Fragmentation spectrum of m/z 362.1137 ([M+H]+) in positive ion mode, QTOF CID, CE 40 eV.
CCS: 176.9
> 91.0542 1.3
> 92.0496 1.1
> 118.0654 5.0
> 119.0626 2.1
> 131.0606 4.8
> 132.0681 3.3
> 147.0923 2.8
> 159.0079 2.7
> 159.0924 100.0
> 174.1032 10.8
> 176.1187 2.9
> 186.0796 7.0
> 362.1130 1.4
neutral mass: 361.1060
formula: C18H17F2N3OS
fragments: 186.0796 C11H10N2O+, 132.0681 C8H8N2+, 131.0606 C8H7N2+
smiles: CCn1c(CNC(=O)CSc2cc(F)ccc2F)nc2ccccc21
